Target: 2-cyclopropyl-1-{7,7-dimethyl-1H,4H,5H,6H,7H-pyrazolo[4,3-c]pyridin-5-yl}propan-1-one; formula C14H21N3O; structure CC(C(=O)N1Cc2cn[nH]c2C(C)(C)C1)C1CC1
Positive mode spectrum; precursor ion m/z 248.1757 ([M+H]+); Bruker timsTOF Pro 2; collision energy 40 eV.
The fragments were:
69.070,7 [C5H9+] 81.045,29 [C4H5N2+] 83.060,50 [C4H7N2+] 95.061,23 [C5H7N2+] 108.081,10 [C7H10N+] 123.092,100 [C7H11N2+] 135.092,31 [C8H11N2+] 152.119,8 [C8H14N3+]
Ion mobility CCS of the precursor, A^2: 165.6
